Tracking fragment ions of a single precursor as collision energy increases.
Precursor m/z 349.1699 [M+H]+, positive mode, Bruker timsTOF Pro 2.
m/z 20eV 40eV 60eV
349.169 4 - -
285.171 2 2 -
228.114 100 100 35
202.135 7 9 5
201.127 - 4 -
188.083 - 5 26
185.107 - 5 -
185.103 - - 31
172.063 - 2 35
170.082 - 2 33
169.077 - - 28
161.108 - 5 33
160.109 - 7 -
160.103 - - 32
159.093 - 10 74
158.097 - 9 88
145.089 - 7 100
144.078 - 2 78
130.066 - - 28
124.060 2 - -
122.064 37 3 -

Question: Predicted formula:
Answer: C17H24N4O2S
Question: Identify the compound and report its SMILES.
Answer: Cc1cc(NC(=O)NC(C)CS(C)=O)nn1-c1cc(C)cc(C)c1
